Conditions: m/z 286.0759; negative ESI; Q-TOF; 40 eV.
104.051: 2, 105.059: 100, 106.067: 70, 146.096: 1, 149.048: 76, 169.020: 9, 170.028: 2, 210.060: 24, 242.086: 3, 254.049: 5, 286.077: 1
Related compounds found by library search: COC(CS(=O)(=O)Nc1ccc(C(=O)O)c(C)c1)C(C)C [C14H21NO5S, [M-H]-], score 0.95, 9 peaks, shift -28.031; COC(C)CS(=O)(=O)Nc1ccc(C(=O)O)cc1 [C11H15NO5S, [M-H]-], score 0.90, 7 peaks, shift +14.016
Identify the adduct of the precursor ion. [M-H]-
So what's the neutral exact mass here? 287.0827
Molecular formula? C12H17NO5S
Tentative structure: COC(C)CS(=O)(=O)Nc1ccc(C(=O)O)c(C)c1
